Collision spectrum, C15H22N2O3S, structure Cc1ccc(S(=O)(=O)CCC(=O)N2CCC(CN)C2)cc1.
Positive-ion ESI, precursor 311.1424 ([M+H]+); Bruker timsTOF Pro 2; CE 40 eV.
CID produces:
68.0500 0.04 C4H6N+
70.0657 0.05 C4H8N+
82.0653 0.06 C5H8N+
84.0440 0.04 C4H6NO+
84.0809 0.39 C5H10N+
101.1078 0.23 C5H13N2+
111.0264 0.08 C6H7S+
119.0490 0.03 C8H7O+
126.0919 0.12 C7H12NO+
137.1095 0.07
138.0913 0.05 C8H12NO+
138.0937 0.03
139.0216 0.81 C7H7OS+
155.1182 0.39 C8H15N2O+
160.0765 1.00
